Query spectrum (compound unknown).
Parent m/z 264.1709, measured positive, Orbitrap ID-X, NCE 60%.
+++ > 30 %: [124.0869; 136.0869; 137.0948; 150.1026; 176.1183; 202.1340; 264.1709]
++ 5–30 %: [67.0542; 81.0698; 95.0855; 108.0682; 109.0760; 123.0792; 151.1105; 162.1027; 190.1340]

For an [M+H]+ ion, the uncharged species has mass 264.1709 - 1.0073 = 263.1636 Da.
4 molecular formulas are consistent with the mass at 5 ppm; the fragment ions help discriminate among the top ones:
C14H21N3O2 +0.9 ppm, 100%
C7H21N9S -1.7 ppm, 42%
C11H22FN3O3 -3.4 ppm, 11%
C9H22ClN7 +4.2 ppm, 11%
Flag: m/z 150.1026 has no C7H21N9S-derived formula; C14H21N3O2 gives C8H12N3+.
Record: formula C14H21N3O2; mass accuracy +0.9 ppm; RDBE 6; chosen by fragment support.
Annotated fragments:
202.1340 C12H16N3+, loss of C2H6O2
176.1183 C10H14N3+, loss of C4H8O2
150.1026 C8H12N3+, loss of C6H10O2
136.0869 C7H10N3+, loss of C7H12O2
124.0869 C6H10N3+, loss of C8H12O2
Verdict: CCc1cc(N2CCCC(CCC(=O)O)C2)ncn1 (formula C14H21N3O2).
